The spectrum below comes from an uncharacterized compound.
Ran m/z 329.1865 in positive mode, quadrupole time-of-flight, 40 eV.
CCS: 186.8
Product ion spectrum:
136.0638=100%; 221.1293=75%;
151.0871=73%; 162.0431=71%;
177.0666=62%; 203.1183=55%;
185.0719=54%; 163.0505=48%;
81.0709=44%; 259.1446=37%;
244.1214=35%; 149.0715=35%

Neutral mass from [M+H-H2O]+: 329.1865 + 17.0033 = 346.1898 Da.
39 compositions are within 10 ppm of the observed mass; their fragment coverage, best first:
C19H26N2O4 +1.5 ppm, 100%
C13H27N6O3P +4.5 ppm, 92%
C12H23FN8O3 +6.0 ppm, 92%
C12H26N8O2S -0.4 ppm, 87%
C14H27ClN6O2 +4.0 ppm, 84%
Scoring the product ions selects C19H26N2O4 (mass error +1.5 ppm, RDBE 8).
Observed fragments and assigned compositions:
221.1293 C12H17N2O2+, loss of C7H8O
177.0666 C9H9N2O2+, loss of C10H16O
162.0431 C8H6N2O2+, loss of C11H19O
151.0871 C8H11N2O+, loss of C11H14O2
136.0638 C7H8N2O+, loss of C12H17O2
Answer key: 2-(1-hydroxycyclopentyl)-N-(3,3,5-trimethyl-4-oxo-2,3,4,5-tetrahydro-1,5-benzoxazepin-7-yl)acetamide (C19H26N2O4); SMILES CN1C(=O)C(C)(C)COc2ccc(NC(=O)CC3(O)CCCC3)cc21
